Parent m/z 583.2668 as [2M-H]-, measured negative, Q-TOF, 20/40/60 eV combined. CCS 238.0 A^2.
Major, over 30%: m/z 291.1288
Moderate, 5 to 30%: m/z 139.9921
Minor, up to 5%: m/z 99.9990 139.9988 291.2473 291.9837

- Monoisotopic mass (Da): 292.1358
- So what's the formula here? C14H20N4OS
- Annotate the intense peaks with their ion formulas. 291.1288 C14H19N4OS-, 139.9921 C4H2N3OS-
- What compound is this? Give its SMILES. O=C(CSc1nnc[nH]1)NC12CC3CC(CC(C3)C1)C2
